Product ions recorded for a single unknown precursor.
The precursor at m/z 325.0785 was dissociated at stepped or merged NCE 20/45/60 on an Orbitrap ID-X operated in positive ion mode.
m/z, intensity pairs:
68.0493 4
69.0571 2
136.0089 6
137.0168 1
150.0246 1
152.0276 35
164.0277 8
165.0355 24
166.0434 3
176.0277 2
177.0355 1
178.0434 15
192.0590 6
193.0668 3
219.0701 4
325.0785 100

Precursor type [M+H]+; M(neutral) = 325.0785 - 1.0073 = 324.0712 Da.
Taking C13H16N4O2S2 from the 46 candidates at 5 ppm (-0.8 ppm error, RDBE 8).
How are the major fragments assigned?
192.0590 C9H10N3S+, loss of C4H7NO2S
178.0434 C8H8N3S+, loss of C5H9NO2S
165.0355 C7H7N3S+, loss of C6H10NO2S
164.0277 C7H6N3S+, loss of C6H11NO2S
152.0276 C6H6N3S+, loss of C7H11NO2S
For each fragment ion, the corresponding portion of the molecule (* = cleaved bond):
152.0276 *N(*)c1ncnc2sccc12
The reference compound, O=S(=O)(C1CC1)N1CCN(c2ncnc3sccc23)CC1, has the formula C13H16N4O2S2.
